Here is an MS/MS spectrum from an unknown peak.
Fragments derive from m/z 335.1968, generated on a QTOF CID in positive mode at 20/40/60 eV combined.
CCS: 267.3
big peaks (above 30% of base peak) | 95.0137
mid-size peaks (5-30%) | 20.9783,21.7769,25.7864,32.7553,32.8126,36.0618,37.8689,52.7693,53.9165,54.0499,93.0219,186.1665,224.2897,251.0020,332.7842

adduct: [M+H]+
formula: C18H26N2O4
groups: amide, piperidine, furan
name: N-[1-(furan-2-carbonyl)piperidin-4-yl]-3-(oxan-2-yl)propanamide
smiles: O=C(CCC1CCCCO1)NC1CCN(C(=O)c2ccco2)CC1
